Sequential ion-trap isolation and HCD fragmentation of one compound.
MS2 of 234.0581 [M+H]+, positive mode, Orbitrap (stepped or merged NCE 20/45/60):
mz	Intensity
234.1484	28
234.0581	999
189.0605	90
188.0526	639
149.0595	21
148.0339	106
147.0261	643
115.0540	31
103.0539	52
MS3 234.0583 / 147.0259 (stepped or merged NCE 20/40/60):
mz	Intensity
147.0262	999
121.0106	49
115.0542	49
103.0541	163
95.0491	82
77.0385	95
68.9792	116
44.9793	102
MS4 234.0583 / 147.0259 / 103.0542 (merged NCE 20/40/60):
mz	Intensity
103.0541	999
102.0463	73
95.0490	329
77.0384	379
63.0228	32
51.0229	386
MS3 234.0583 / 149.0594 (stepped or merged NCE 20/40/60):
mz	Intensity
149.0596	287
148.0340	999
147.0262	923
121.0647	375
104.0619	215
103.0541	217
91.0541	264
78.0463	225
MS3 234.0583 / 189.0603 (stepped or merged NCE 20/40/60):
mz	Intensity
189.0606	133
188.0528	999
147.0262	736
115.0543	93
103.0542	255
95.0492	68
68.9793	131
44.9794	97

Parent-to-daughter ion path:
C12H12NO2S+, minus CHO2 gives C11H11NS+
- Formula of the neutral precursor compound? C12H11NO2S
- Elucidated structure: Cc1nc(-c2ccc(CC(=O)O)cc2)cs1
